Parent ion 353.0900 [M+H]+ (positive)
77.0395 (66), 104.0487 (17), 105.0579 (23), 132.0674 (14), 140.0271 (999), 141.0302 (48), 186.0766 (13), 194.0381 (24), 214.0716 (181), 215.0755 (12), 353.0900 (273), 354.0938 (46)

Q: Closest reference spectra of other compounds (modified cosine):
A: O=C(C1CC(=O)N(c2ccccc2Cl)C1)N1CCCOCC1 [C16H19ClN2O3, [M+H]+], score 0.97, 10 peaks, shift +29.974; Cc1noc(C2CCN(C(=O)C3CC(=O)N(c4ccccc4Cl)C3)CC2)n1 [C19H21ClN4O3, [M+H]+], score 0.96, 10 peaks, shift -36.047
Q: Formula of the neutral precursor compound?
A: C16H17ClN2O5
Q: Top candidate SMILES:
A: O=C(O)C1CN(C(=O)C2CC(=O)N(c3ccccc3Cl)C2)CCO1
Q: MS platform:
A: Bruker timsTOF Pro 2
Q: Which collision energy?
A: stepped 20/40/60 eV
Q: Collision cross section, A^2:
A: 177.2
